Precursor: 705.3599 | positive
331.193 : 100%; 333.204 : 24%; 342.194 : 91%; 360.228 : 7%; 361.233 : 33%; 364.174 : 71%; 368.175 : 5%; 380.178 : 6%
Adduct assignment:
[2M+Na]+
Composition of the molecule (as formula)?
C18H23N5O2
Fragment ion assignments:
364.174 C18H23N5NaO2+
Instrument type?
Bruker timsTOF Pro 2
Which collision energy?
20 eV
Collision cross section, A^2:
254.3
